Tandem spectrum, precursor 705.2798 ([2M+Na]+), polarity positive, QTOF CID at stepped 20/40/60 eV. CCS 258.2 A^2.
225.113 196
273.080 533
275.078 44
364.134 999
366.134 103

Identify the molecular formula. C20H23NO2S. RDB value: 10.
